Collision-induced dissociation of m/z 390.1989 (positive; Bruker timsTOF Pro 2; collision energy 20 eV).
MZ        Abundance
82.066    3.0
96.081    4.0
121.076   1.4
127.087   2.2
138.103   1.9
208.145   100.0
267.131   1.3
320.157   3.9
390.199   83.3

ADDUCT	[M+H]+
NEUTRAL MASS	389.1915
CANDIDATE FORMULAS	C21H25F2N3O2 (+0.4 ppm), C26H28ClN (+1.5 ppm), C18H29F2N3O2S (-8.3 ppm), C18H29ClFN3O3 (+8.9 ppm); 74 CHNOPSFCl formulas within 10 ppm
FORMULA	C21H25F2N3O2
FRAGMENTS	320.157 C17H20F2N3O+; 96.081 C6H10N+; 82.066 C5H8N+
SMILES	CC(C)c1nnc(C23CCC2CCN3C(=O)CCCc2c(F)cccc2F)o1
